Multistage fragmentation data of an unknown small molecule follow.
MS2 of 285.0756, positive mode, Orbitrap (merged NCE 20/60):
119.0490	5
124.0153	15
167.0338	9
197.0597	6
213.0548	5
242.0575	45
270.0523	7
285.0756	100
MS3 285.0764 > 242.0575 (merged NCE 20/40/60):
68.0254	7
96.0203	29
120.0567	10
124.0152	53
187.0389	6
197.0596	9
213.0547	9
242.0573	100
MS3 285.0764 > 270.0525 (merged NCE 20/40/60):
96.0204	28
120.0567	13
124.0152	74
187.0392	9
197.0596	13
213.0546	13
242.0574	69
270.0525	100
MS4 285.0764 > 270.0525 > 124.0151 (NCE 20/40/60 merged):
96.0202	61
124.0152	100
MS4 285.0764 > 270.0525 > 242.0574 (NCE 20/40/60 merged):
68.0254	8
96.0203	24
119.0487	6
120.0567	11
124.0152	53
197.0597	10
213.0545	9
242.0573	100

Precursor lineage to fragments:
C16H13O5+ -(C2H3O)-> C14H10O4+
C16H13O5+ -(CH3)-> C15H10O5+ -(CO)-> C14H10O4+
Question: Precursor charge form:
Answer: [M+H]+
Question: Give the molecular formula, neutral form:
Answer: C16H12O5
Question: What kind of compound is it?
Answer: O-methylated flavonoids
Question: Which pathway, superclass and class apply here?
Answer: Shikimates and Phenylpropanoids; Flavonoids
Question: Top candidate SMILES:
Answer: c1(OC)cc(O)c2c(=O)cc(-c3ccc(O)cc3)oc2c1
Question: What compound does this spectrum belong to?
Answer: Genkwanin
Question: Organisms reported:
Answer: Salvia rosmarinus, Daphne genkwa, Salvia yosgadensis, among others
